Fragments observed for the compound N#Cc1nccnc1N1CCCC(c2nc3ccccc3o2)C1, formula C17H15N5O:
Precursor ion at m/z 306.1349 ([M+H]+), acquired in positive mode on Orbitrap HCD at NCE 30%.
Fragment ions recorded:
+++ [> 30 %]	186.0913 / 187.0978 / 306.1350
++ [5–30 %]	120.0443 / 160.0756
+ [≤ 5 %]	147.0665 / 148.0756 / 159.0666 / 172.0758
